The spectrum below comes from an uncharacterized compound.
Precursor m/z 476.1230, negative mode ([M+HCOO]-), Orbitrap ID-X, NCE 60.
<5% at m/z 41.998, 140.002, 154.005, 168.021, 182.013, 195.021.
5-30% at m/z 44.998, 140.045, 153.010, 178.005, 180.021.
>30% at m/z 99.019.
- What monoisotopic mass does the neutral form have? 431.1248
- Formula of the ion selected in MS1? C22H23ClN3O7-
- Major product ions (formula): 44.998 CHO2-, 41.998 CNO-
- Identify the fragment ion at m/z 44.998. CHO2-
- Anyone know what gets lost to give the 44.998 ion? C21H22ClN3O5
- Substructure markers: 41.998 = cyanate
- what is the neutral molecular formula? C21H22ClN3O5
- Calculate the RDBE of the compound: 12
- Detected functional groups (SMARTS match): amide, lactam, carbamate, benzene ring, aryl chloride
- Resolved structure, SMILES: C1c2cc(Cl)ccc2OCC(=O)N1CCNC(=O)CNC(=O)OCc1ccccc1
